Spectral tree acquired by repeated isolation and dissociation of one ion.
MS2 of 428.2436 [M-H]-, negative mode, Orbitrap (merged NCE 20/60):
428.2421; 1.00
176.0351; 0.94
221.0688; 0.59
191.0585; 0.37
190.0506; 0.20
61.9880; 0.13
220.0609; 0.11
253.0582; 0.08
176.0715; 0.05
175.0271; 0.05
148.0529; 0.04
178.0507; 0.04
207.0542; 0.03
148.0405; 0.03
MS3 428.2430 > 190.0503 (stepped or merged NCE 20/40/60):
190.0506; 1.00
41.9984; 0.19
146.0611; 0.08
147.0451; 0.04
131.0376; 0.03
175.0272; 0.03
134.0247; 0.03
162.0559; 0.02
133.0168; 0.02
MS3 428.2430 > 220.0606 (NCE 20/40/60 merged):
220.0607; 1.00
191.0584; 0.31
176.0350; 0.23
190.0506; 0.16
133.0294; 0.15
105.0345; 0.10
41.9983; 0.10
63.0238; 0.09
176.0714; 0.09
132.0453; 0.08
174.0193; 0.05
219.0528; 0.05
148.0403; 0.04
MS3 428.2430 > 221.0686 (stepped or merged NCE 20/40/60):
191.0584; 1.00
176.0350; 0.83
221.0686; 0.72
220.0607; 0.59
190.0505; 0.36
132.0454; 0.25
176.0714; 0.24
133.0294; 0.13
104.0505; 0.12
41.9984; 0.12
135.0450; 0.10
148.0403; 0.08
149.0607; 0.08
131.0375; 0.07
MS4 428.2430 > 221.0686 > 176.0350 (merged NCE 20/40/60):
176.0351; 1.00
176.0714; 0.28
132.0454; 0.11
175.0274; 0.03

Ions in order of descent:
C25H34NO5- -(C15H26O2)-> C10H8NO3-
C25H34NO5- -(C14H24O)-> C11H10NO4-
C25H34NO5- -(C14H23O)-> C11H11NO4- -(C2H5O)-> C9H6NO3-
Q: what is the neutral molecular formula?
C25H35NO5
Any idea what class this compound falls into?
Organoheterocyclic compounds > Isoindoles and derivatives > Isoindolines
Identify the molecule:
Stachybotramide
Structure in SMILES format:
CC1CCC2C(C)(C)C(O)CCC2(C)C12Cc1c(O)cc3c(c1O2)CN(CCO)C3=O
What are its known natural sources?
Stachybotrys cylindrospora, Stachybotrys chartarum
